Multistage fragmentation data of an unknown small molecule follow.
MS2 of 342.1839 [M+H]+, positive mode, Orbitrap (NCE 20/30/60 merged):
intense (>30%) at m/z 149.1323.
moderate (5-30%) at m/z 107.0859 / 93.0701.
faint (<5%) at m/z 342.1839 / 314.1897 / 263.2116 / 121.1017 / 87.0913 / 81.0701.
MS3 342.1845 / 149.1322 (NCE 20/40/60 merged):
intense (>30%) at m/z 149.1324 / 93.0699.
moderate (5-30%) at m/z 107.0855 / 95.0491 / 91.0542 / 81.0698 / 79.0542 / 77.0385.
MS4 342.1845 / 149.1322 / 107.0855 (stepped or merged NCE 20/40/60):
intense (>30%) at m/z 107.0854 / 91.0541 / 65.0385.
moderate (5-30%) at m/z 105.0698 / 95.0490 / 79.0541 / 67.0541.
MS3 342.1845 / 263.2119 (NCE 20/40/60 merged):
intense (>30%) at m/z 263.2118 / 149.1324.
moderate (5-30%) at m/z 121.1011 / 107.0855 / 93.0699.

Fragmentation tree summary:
C16H28N3O3S+, minus C5H11N3O3S gives C11H17+, minus C3H6 gives C8H11+
C16H28N3O3S+, minus HNO2S gives C16H27N2O+
formula: C16H27N3O3S
name: 4-(3-methyladamantane-1-carbonyl)piperazine-1-sulfonamide
smiles: CC12CC3CC(C1)CC(C(=O)N1CCN(S(N)(=O)=O)CC1)(C3)C2
